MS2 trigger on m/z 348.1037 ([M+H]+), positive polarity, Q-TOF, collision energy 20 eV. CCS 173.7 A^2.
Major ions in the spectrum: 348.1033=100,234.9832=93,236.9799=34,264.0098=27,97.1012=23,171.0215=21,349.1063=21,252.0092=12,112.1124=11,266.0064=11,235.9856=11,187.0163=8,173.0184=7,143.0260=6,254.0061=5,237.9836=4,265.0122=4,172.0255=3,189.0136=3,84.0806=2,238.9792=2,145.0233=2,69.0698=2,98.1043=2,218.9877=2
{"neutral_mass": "347.0958", "precursor_ion": "C15H23ClNO4S+", "fragments": "264.0098 C9H11ClNO4S+; 252.0092 C8H11ClNO4S+; 234.9832 C8H8ClO4S+; 171.0215 C8H8ClO2+; 143.0260 C7H8ClO+; 112.1124 C7H14N+; 97.1012 C7H13+", "diagnostic_ions": "84.0806 = tetrahydropyridinium (piperidine type)", "formula": "C15H22ClNO4S", "rdbe": "5", "groups": "methoxy; sulfonamide; benzene ring; piperidine; aryl chloride", "smiles": "CCC1CCCCN1S(=O)(=O)c1cc(OC)c(Cl)cc1OC"}
